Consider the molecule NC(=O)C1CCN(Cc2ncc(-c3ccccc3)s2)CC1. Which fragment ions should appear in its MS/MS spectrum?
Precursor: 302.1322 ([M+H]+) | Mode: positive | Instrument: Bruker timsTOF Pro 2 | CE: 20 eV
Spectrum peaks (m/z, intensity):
mass | RelativeIntensity
:--- | :---
141.1028 | 593
174.0380 | 1000
285.1064 | 426
302.1330 | 794
CCS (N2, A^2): 174.8
